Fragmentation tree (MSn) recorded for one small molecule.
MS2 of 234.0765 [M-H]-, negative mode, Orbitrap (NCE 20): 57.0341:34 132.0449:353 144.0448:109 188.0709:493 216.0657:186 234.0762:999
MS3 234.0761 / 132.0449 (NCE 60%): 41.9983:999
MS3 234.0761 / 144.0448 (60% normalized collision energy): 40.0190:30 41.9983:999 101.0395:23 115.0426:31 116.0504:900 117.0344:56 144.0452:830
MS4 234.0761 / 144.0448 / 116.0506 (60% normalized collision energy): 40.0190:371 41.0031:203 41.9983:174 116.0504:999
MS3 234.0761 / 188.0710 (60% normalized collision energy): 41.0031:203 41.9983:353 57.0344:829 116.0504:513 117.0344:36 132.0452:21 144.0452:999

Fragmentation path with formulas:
C12H12NO4-, minus C4H6O3 gives C8H6NO-
C12H12NO4-, minus C3H6O3 gives C9H6NO-, minus CO gives C8H6N-
C12H12NO4-, minus CH2O2 gives C11H10NO2-
FORMULA: C12H13NO4
SMILES: CC(O)(CN1Cc2ccccc2C1=O)C(=O)O
